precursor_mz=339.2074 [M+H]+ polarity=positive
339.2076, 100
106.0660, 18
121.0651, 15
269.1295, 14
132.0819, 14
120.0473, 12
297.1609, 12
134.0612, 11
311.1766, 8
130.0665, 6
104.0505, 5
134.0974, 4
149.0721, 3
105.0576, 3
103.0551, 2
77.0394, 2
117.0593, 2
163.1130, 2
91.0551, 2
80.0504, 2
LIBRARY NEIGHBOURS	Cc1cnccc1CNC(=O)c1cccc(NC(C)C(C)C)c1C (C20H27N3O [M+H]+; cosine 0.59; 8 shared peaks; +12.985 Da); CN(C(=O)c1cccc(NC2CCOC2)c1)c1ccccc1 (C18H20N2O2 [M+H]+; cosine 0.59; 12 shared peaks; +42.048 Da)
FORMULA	C21H26N2O2
FRAGMENTS	269.1295 C16H17N2O2+; 121.0651 C8H9O+; 106.0660 C7H8N+
SMILES	CC(C)Oc1ccc(CCNC(=O)C2(c3ccncc3)CCC2)cc1
INSTRUMENT	Bruker timsTOF Pro 2
COLLISION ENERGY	stepped 20/40/60 eV
CCS	177.7
